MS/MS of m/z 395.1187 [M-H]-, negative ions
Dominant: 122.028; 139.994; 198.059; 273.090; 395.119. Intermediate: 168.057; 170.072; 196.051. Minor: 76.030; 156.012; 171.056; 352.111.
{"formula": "C20H20N4O3S", "fragments": "198.059 C9H12NO2S-; 196.051 C11H6N3O-; 170.072 C10H8N3-; 168.057 C10H6N3-; 122.028 C3H8NO2S-", "rdbe": "13", "name": "N-{[2,3'-bipyridin]-6'-yl}-4-[(propan-2-yl)sulfamoyl]benzamide", "smiles": "O=S(=O)(NC(C)C)c1ccc(C(=O)Nc2ccc(-c3ccccn3)cn2)cc1", "instrument": "Bruker timsTOF Pro 2", "collision_energy": "40 eV", "ccs": "219.0"}
